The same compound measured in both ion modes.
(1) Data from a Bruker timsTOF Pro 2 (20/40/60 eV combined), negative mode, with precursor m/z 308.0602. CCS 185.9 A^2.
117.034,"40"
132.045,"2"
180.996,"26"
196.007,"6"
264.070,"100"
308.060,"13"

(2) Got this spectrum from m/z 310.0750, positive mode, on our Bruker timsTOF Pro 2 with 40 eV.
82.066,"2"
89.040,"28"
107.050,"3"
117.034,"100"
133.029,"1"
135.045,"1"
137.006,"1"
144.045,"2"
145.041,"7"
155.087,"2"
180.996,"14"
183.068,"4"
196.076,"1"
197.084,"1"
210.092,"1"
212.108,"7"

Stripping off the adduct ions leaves 309.0675 from 308.0602 as [M-H]-, 309.0677 from 310.0750 as [M+H]+.
{"formula": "C14H15NO5S", "fragments": "from the [M-H]- precursor, 264.070 C13H14NO3S-; 196.007 C8H6NO3S-; 180.996 C8H5O3S-; 117.034 C8H5O-", "smiles": "c1ccc(S(=O)(=O)N2CC(C)C(C(=O)O)C2)c2occc12"}
